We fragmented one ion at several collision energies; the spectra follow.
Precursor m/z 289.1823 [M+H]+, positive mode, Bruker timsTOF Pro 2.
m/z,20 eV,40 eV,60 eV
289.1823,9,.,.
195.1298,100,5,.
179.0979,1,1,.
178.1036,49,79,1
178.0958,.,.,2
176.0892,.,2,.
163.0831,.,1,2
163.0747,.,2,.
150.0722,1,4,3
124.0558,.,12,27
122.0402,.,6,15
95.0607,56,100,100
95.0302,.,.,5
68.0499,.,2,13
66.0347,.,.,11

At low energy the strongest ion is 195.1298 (C11H16FN2+), but at high energy 95.0607 (C5H7N2+) outgrows it.
{"fragments": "195.1298 C11H16FN2+, 178.1036 C11H13FN+, 124.0558 C7H7FN+, 122.0402 C7H5FN+, 95.0607 C5H7N2+, 68.0499 C4H6N+, 66.0347 C4H4N+", "formula": "C16H21FN4", "smiles": "Cc1n[nH]cc1CNC1CCN(c2ccc(F)cc2)CC1"}
